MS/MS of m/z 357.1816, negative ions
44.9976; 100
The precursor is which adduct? [M+HCOO]-
Possible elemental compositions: C19H24N2O2 (-1.2 ppm), C12H21FN8O (+3.7 ppm), C16H25FN2O3 (-4.9 ppm); 13 CHNOPSFCl formulas within 5 ppm
What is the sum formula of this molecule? C19H24N2O2
Annotated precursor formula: C20H25N2O4-
Which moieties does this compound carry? amide, benzene ring
Elucidated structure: C(Cc1conc1-c1ccccc1)C(=O)NCC1CCCCC1
Any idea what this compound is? N-(CYCLOHEXYLMETHYL)-3-(3-PHENYL-1,2-OXAZOL-4-YL)PROPANAMIDE
Instrument: Orbitrap ID-X
Energy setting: NCE 15
